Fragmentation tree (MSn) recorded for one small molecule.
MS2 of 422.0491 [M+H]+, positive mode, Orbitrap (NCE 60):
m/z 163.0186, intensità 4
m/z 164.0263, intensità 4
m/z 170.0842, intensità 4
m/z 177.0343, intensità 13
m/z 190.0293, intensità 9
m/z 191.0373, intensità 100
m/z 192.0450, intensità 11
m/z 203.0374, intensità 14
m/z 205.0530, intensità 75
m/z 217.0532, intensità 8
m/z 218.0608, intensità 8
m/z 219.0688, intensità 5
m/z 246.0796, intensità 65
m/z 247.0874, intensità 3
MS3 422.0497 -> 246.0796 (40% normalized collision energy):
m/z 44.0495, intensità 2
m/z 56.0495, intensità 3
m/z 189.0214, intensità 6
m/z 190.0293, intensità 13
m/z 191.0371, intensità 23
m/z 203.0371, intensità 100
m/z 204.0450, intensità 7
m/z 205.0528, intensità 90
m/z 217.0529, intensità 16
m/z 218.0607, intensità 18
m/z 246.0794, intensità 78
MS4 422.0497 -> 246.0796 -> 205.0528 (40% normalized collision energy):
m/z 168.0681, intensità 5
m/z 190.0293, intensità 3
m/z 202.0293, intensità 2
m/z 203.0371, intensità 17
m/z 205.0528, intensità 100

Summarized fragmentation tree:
C19H18Cl2N3O2S+ -(C6H5ClO2S)-> C13H13ClN3+ -(C2H3N)-> C11H10ClN2+
Elemental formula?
C19H17Cl2N3O2S
Which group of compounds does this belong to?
Diazinanes / Piperazines
Give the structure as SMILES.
O=S(=O)(c1ccc(Cl)cc1)N1CCN(c2ccnc3cc(Cl)ccc23)CC1
